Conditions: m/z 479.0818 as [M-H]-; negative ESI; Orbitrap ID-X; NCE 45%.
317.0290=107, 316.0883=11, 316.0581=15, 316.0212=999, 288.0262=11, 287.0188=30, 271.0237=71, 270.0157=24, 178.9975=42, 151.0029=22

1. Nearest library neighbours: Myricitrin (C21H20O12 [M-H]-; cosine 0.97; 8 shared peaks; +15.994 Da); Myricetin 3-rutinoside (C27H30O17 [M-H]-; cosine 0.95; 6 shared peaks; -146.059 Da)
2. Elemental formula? C21H20O13
3. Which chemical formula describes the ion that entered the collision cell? C21H19O13-
4. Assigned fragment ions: 317.0290 C15H9O8-, 316.0212 C15H8O8-, 271.0237 C14H7O6-
5. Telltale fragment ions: 151.0029 = flavonoid A-ring RDA ion (1,3A-)
6. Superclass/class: Flavonoid glycosides
7. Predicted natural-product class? Shikimates and Phenylpropanoids > Flavonoids
8. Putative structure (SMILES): O=c1c(OC2OC(CO)C(O)C(O)C2O)c(-c2cc(O)c(O)c(O)c2)oc2cc(O)cc(O)c12
9. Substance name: myricetin-3-O-hexoside
10. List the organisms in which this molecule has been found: Betula pubescens, Betula pendula, Vitis vinifera, Trifolium repens and 57 more
